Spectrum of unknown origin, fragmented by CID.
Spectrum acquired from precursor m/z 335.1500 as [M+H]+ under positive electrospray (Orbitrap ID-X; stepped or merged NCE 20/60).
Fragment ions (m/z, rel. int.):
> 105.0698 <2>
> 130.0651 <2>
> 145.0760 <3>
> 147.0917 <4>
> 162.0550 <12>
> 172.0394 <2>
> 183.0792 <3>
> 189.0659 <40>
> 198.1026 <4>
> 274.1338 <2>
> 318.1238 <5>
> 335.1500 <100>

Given [M+H]+, one obtains M = 335.1500 - 1.0073 = 334.1427 Da.
Against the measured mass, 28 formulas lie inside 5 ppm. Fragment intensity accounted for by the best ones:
C9H16F2N10O2 +0.4 ppm, 100%
C19H18N4O2 -0.8 ppm, 100%
C16H19FN4O3 -4.2 ppm, 90%
Fragment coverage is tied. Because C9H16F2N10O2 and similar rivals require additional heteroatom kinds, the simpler C19H18N4O2 is chosen (-0.8 ppm; RDBE 13).
Fragments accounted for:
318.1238 C19H16N3O2+, loss of ammonia (H3N)
198.1026 C12H12N3+, loss of C7H7NO2
Observed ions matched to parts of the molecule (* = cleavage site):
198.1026 *c1ccnc(Nc2cc(C)cc(C)c2)n1
Hence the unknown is Cc1cc(C)cc(Nc2nccc(Nc3ccc(C(=O)O)cc3)n2)c1, corresponding to C19H18N4O2.
